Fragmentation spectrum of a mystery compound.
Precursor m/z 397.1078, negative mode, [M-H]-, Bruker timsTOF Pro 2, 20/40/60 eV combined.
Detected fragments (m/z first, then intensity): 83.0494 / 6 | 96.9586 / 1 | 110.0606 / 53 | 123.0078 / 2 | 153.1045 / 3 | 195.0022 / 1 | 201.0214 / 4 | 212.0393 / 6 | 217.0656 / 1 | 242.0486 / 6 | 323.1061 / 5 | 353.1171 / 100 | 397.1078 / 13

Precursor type [M-H]-; M(neutral) = 397.1078 + 1.0073 = 398.1151 Da.
10 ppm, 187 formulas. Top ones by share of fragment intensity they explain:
C15H16F2N6O5 +0.1 ppm, 99%
C17H22N2O7S +0.8 ppm, 99%
C20H19ClN4O3 +1.3 ppm, 100%
Same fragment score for C17H22N2O7S and C20H19ClN4O3; reported formula C17H22N2O7S (error +0.8 ppm, RDBE 8).
Sub-formulas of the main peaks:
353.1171 C16H21N2O5S-, loss of carbon dioxide (CO2)
323.1061 C15H19N2O4S-, loss of C2H2O3
242.0486 C10H12NO4S-, loss of C7H9NO3
212.0393 C9H10NO3S-, loss of C8H11NO4
201.0214 C8H9O4S-, loss of C9H12N2O3
110.0606 C6H8NO-, loss of C11H13NO6S
83.0494 C5H7O-, loss of C12H14N2O6S
The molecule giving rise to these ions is COc1ccc(OC)c(S(=O)(=O)N2CCN(C(=O)C3(C(=O)O)CC3)CC2)c1 (C17H22N2O7S).
